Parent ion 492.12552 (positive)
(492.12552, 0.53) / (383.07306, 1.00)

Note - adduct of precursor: [M+H]+. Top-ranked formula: C25H22ClN5O2S. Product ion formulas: 383.07306 C19H16ClN4OS+. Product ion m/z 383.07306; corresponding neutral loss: C6H7NO. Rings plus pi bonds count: 17. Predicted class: Thienodiazepines. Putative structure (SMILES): Cc1sc2c(c1C)C(c1ccc(Cl)cc1)=NC(CC(=O)Nc1ccc(O)cc1)c1nnc(C)n1-2. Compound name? birabresib. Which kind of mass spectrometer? Orbitrap ID-X. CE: 20% (normalized).
